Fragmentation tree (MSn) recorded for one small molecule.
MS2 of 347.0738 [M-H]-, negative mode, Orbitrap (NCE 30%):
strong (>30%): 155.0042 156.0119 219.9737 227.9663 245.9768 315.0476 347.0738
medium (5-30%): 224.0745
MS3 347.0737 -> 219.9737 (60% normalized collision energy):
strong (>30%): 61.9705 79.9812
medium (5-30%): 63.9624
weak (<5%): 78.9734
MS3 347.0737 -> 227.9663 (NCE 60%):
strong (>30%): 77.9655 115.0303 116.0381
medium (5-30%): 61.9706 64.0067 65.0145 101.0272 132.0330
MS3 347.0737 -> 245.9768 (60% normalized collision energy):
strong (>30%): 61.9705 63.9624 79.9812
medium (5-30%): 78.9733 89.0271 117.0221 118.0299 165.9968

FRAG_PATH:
C13H19N2O5S2- -(C7H13NO)-> C6H6NO4S2-
C13H19N2O5S2- -(C6H15O2)-> C7H4N2O3S2-
C13H19N2O5S2- -(C6H13O)-> C7H6N2O4S2-
Which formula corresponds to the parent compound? C13H20N2O5S2
Please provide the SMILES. COC1CC(NS(=O)(=O)c2cccc(S(N)(=O)=O)c2)C1(C)C
